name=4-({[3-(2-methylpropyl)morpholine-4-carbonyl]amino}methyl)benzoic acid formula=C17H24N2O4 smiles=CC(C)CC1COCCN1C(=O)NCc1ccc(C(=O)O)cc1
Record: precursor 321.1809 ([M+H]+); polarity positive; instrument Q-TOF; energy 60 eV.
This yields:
m/z (Th)	int
107.050	100
135.045	25
77.039	23
84.083	9
83.088	6
79.056	3
68.048	3
91.056	3
